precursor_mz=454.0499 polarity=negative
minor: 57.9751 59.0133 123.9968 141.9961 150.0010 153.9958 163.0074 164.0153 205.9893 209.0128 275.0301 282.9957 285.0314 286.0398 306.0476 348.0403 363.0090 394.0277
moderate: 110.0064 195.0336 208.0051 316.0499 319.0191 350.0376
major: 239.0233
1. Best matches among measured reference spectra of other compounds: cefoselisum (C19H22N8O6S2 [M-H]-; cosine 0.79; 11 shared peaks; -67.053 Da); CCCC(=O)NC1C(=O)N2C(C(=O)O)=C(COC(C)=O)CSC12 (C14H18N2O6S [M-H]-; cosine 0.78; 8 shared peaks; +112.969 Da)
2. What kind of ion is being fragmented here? [M-H]-
3. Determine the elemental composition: C16H17N5O7S2
4. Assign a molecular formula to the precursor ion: C16H16N5O7S2-
5. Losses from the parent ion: C2H4O2 (acetic acid) to 394.0277
6. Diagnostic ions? 59.0133 = acetate or sugar cross-ring ion
7. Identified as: cefotaxime
8. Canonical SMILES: CON=C(C(=O)NC1C(=O)N2C(C(=O)O)=C(COC(C)=O)CSC12)c1csc(N)n1
9. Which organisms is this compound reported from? Melodinus khasianus, Melodinus cochinchinensis
10. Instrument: Orbitrap ID-X
11. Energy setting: NCE 15
